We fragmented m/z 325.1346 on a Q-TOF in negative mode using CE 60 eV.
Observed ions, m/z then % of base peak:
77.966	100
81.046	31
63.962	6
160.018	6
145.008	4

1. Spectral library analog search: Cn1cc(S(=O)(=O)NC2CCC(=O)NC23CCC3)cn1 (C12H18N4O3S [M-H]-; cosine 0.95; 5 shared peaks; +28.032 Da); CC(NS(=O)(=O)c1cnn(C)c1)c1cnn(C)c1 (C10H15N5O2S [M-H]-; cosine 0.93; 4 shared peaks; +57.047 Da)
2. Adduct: [M-H]-
3. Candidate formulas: C12H16F2N8O (+1.1 ppm), C14H22N4O3S (+1.9 ppm), C17H18F4N2 (+3.9 ppm), C10H22N4O8 (-5.8 ppm), C9H20F2N8OS (-9.2 ppm); 43 CHNOPSFCl formulas within 10 ppm
4. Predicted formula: C14H22N4O3S
5. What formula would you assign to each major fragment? 160.018 C4H6N3O2S-; 145.008 C4H5N2O2S-; 81.046 C4H5N2-; 77.966 NO2S-; 63.962 O2S-
6. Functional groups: amide, sulfonamide, pyrazole
7. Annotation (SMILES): C=CCNC(=O)C1(NS(=O)(=O)c2cnn(C)c2)CCCCC1
